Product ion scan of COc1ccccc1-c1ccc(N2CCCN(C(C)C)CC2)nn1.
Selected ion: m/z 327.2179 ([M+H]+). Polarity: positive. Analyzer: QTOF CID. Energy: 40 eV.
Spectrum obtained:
Tall [>30%] at m/z 242.1288 228.1129 227.1053 226.0978 187.0862 268.1446 214.0978.
Medium [5-30%] at m/z 230.1284 98.0963 215.1048 253.1203.
Ion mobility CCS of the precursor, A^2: 181.7
